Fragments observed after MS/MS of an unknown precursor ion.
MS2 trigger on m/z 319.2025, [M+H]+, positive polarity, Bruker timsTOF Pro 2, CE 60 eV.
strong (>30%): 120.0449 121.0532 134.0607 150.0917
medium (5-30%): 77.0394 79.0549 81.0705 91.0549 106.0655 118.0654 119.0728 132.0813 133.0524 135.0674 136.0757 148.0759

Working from [M+H]+: M = 319.2025 - 1.0073 = 318.1952 Da.
Accurate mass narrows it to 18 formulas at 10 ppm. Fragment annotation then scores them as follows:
C18H26N2O3 +2.8 ppm, 100%
C16H23FN6 -5.0 ppm, 50%
C12H27N6O2P +6.0 ppm, 47%
Alternative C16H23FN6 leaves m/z 121.0532 unexplained; C18H26N2O3 annotates it as C7H7NO+.
C18H26N2O3 was retained as the molecular formula: +2.8 ppm, RDBE 7, best fragment agreement.
Which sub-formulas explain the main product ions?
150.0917 C9H12NO+, loss of C9H15NO2
134.0607 C8H8NO+, loss of C10H19NO2
121.0532 C7H7NO+, loss of C11H20NO2
120.0449 C7H6NO+, loss of C11H21NO2
118.0654 C8H8N+, loss of C10H19NO3
So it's COc1ccccc1N1CCN(C(=O)C2CCCOC2C)CC1, which fits C18H26N2O3.
